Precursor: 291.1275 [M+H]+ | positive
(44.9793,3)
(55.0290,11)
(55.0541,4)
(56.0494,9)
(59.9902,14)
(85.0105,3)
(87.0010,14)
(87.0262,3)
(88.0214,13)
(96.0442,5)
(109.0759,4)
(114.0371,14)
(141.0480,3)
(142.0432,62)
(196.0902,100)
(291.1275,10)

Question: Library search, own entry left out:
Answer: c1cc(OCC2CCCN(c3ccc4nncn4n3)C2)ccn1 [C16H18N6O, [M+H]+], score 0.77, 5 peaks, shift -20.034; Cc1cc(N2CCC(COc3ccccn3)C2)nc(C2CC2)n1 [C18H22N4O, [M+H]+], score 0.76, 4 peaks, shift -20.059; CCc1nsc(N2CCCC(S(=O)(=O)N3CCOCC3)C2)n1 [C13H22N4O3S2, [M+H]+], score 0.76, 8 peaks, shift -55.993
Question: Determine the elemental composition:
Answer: C14H18N4OS
Question: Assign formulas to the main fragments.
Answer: 196.0902 C9H14N3S+; 142.0432 C5H8N3S+; 87.0010 C2H3N2S+
Question: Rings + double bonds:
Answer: 8
Question: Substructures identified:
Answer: pyridine, piperidine
Question: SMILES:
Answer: c1(N2CCC(Oc3ccccn3)CC2)nc(CC)ns1
Question: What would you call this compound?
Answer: 2-{[1-(3-ethyl-1,2,4-thiadiazol-5-yl)piperidin-4-yl]oxy}pyridine
Question: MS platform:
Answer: Orbitrap ID-X, MSn scans merged into one pseudo-MS2
Question: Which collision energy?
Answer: stepped or merged NCE 15/20/30/40/60
